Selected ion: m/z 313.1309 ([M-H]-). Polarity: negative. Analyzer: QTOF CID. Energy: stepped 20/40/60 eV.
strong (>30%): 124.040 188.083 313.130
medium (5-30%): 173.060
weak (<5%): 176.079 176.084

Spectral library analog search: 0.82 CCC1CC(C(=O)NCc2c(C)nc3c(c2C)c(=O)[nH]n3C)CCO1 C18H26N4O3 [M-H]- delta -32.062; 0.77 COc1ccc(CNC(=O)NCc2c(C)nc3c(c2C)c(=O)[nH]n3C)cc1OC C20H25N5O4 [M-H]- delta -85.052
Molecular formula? C16H18N4O3
Assigned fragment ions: 188.083 C10H10N3O-; 124.040 C6H6NO2-
Canonical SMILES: Cc1nc2c(c(C)c1CNC(=O)Cc1ccco1)c(=O)[nH]n2C
